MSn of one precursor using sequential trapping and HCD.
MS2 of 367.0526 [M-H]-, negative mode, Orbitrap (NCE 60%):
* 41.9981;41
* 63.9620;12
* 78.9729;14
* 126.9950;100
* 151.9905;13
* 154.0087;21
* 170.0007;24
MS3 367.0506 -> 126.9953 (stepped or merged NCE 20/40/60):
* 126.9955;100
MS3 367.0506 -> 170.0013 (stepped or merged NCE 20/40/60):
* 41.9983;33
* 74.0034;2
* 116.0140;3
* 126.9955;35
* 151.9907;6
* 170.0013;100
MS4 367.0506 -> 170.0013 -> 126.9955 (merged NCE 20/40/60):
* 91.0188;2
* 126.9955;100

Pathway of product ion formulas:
C16H16ClN2O4S- -(C10H12N2O3S)-> C6H4ClO-
C16H16ClN2O4S- -(C9H11NO2S)-> C7H5ClNO2- -(CHNO)-> C6H4ClO-
FORMULA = C16H17ClN2O4S
SMILES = COc1ccc(Cl)cc1C(=O)NCCc1ccc(S(N)(=O)=O)cc1
